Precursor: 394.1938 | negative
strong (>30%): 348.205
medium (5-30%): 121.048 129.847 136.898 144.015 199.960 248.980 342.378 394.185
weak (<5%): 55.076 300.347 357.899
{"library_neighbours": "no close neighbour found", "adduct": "[M-H]-", "formula": "C20H27F2N3O3", "precursor_ion": "C20H26F2N3O3-", "name": "2-[(3,4-difluorophenyl)formamido]-N-{[4-(piperidin-1-yl)oxan-4-yl]methyl}acetamide", "smiles": "O=C(CNC(=O)c1ccc(F)c(F)c1)NCC1(N2CCCCC2)CCOCC1", "instrument": "Bruker timsTOF Pro 2", "collision_energy": "40 eV", "ccs": "195.6"}
